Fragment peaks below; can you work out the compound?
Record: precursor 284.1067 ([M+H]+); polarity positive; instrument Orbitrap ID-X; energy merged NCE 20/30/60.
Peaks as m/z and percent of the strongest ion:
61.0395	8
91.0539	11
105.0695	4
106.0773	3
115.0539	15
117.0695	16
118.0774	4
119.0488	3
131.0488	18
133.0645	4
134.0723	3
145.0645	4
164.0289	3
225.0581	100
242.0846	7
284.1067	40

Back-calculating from [M+H]+, 284.1067 - 1.0073 yields a neutral mass of 283.0994 Da.
Mass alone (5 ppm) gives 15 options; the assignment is C12H17N3O3S, error +1.3 ppm, RDBE 6.
Given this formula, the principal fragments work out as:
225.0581 C11H13O3S+, loss of CH5N3
145.0645 C10H9O+, loss of C2H9N3O2S
117.0695 C9H9+, loss of C3H9N3O3S
115.0539 C9H7+, loss of C3H11N3O3S
91.0539 C7H7+, loss of C5H11N3O3S; benzyl/tropylium
Answer: C12H17N3O3S, c1(S(C)(=O)=O)cc(C(=O)N=C(N)N)ccc1C(C)C
